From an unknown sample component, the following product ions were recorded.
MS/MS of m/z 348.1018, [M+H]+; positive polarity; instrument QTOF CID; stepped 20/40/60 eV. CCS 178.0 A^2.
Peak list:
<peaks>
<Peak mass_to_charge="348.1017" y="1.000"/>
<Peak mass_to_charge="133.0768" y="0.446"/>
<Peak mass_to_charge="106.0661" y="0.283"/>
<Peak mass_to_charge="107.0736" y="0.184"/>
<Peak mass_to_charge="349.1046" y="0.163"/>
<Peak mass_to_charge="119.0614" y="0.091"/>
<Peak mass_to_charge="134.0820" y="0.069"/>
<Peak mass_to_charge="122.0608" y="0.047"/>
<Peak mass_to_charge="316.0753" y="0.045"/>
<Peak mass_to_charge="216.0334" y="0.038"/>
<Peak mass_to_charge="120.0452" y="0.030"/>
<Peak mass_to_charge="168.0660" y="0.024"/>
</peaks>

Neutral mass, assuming [M+H]+: 348.1018 - 1.0073 = 347.0945 Da.
Formula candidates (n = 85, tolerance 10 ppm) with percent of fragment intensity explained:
C14H11F2N7O2 +0.8 ppm, 89%
C16H17N3O4S +1.6 ppm, 89%
C11H12F3N7O3 -2.4 ppm, 89%
Coverage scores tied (C16H17N3O4S, C14H11F2N7O2); formula set to C16H17N3O4S (+1.6 ppm, RDBE 10).
Main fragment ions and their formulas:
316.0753 C15H14N3O3S+, loss of methanol (CH4O)
216.0334 C8H10NO4S+, loss of C8H8N2
133.0768 C8H9N2+, loss of C8H9NO4S
122.0608 C7H8NO+, loss of C9H10N2O3S
119.0614 C7H7N2+, loss of C9H11NO4S
107.0736 C7H9N+, loss of C9H9N2O4S
106.0661 C7H8N+, loss of C9H10N2O4S
Product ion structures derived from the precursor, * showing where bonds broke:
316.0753 *C(=O)c1cc(S(=O)(=O)N2CCc3ccncc3C2)cnc1C
216.0334 *S(=O)(=O)c1cnc(C)c(C(=O)OC)c1
133.0768 *N1CCc2ccncc2C1
122.0608 *C(=O)c1cc(*)cnc1C
Answer: C16H17N3O4S, COC(=O)c1cc(S(=O)(=O)N2CCc3ccncc3C2)cnc1C
